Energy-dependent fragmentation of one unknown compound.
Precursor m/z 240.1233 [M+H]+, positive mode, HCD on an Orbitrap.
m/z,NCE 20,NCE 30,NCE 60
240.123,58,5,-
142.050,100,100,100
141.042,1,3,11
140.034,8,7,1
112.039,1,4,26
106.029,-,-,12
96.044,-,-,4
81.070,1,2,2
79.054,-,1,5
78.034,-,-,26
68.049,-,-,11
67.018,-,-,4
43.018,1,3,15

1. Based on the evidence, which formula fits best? C12H17NO4
2. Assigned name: Dihydroisoflavipucine
3. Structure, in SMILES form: Cc1cc2c(c(=O)[nH]1)OC(C(O)CC(C)C)O2
4. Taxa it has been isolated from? Aspergillus terreus
